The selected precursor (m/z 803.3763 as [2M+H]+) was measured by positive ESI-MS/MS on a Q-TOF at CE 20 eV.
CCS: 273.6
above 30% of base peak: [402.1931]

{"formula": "C23H23N5O2", "fragments": "402.1931 C23H24N5O2+", "rdbe": "15"}
